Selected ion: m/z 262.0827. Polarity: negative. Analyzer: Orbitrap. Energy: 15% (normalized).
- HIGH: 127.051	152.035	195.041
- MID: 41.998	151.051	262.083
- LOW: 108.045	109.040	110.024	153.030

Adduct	[M-H]-
Formula	C12H13N3O4
Diagnostic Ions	41.998 = cyanate
Rdbe	8
Smiles	O=C1CCC(NC(=O)c2conc2C2CC2)C(=O)N1
